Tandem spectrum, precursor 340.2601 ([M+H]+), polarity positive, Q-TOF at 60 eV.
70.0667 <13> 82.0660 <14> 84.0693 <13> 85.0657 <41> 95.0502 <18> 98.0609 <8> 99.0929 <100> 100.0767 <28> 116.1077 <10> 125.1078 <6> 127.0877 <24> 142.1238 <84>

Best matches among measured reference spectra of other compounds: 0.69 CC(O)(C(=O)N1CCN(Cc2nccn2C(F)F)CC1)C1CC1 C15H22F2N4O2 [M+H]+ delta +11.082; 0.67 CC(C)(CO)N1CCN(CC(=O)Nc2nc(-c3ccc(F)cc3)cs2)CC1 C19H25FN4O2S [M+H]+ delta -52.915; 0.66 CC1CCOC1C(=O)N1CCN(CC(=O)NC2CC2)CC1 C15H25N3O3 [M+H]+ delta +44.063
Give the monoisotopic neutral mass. 339.2522
Which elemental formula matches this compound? C18H33N3O3
From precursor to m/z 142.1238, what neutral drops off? C10H18N2O2
Key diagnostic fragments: 100.0767 = methylene-morpholinium
Structural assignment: CC(C)N1CCOC(CN2CCN(C(=O)C3(O)CCCC3)CC2)C1
What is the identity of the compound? 1-(4-{[4-(propan-2-yl)morpholin-2-yl]methyl}piperazine-1-carbonyl)cyclopentan-1-ol
